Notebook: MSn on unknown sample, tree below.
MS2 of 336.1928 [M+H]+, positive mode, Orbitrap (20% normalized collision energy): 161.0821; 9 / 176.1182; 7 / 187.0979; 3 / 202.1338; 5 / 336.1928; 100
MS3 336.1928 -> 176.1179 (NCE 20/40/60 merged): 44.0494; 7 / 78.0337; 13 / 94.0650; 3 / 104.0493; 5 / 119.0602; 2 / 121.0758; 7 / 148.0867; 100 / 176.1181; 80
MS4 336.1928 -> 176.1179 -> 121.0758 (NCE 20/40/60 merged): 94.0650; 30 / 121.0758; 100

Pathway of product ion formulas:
C18H22N7+ -(C8H8N4)-> C10H14N3+ -(C3H5N)-> C7H9N2+
Question: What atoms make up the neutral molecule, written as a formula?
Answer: C18H21N7
Question: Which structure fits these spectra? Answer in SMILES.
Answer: c1nc(C2CCC2)cc(N2CCN(c3ncnc4cc[nH]c34)CC2)n1
